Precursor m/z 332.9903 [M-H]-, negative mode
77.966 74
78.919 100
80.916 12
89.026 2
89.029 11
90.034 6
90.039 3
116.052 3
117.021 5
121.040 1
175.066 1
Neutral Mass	333.9987
Formula	C11H15BrN2O3S
Rdbe	5
Smiles	CCN(CC)C(=O)c1ccc(Br)c(S(N)(=O)=O)c1
Instrument	Bruker timsTOF Pro 2
Collision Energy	60 eV
Ccs	167.0
